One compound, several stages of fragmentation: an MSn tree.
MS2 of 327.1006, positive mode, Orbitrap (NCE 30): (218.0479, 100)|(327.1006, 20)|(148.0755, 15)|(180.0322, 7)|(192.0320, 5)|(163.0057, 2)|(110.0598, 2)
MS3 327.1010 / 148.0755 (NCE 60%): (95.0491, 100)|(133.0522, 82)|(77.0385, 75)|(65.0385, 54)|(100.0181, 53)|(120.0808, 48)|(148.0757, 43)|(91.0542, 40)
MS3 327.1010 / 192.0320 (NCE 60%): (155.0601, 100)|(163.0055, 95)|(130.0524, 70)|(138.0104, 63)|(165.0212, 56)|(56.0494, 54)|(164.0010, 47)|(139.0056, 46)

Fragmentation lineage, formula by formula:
C17H16ClN4O+, minus C8H6ClN3 gives C9H10NO+
C17H16ClN4O+, minus C8H9NO gives C9H7ClN3+
Question: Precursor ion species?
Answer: [M+H]+
Question: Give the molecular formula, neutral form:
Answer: C17H15ClN4O
Question: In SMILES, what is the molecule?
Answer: n1cnc(N2CC(Oc3ccnc(C)c3)C2)c2cc(Cl)ccc12
